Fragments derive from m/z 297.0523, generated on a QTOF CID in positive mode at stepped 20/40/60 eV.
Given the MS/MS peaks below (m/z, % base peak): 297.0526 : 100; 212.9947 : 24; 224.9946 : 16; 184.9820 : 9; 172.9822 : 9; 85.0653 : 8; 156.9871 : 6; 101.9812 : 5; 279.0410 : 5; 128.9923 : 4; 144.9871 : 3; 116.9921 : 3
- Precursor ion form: [M+H]+
- Top-ranked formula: C10H11F3N2O3S
- SMILES: O=C(O)c1sc(NCC2CCCO2)nc1C(F)(F)F
- Give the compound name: 2-{[(oxolan-2-yl)methyl]amino}-4-(trifluoromethyl)-1,3-thiazole-5-carboxylic acid
